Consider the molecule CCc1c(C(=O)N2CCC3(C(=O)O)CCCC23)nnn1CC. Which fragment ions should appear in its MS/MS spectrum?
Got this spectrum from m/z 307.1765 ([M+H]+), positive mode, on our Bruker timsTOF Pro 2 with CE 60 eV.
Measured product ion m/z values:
77.040 (268), 80.050 (198), 84.081 (437), 91.055 (364), 93.058 (182), 93.070 (295), 108.082 (357), 110.097 (999)
Collision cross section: 169.2
